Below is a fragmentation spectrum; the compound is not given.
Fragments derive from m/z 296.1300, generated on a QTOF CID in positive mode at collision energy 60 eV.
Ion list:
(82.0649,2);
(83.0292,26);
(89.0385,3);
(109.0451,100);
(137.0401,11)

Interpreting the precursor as [M+H]+ gives M = 296.1300 - 1.0073, i.e. 295.1227 Da.
Taking C15H18FNO4 from the 27 candidates at 10 ppm (+2.5 ppm error, RDBE 7).
Going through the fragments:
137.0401 C8H6FO+, loss of C7H13NO3
109.0451 C7H6F+, loss of C8H13NO4; fluorobenzyl
89.0385 C7H5+, loss of C8H14FNO4
Compound: COCC1(C(=O)O)CCCN1C(=O)c1cc(F)ccc1C; Formula: C15H18FNO4
